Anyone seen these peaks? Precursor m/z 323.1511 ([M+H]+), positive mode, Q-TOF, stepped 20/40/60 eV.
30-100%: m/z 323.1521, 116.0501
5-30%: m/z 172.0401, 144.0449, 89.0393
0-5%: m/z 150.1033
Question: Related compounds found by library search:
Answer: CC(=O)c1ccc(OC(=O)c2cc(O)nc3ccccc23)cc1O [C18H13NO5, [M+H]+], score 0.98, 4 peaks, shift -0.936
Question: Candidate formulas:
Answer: C11H23F4N2O2P (+1.5 ppm), C18H18N4O2 (+2.6 ppm), C10H22F4N4OS (-3.8 ppm), C18H26OS2 (+4.1 ppm), C12H20F2N4O4 (-4.5 ppm); 39 CHNOPSFCl formulas within 10 ppm
Question: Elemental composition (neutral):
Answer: C18H18N4O2
Question: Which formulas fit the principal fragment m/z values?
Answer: 172.0401 C10H6NO2+; 144.0449 C9H6NO+; 116.0501 C8H6N+
Question: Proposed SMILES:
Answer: O=C(c1cc(O)nc2ccccc12)N1CCC(c2ccn[nH]2)CC1
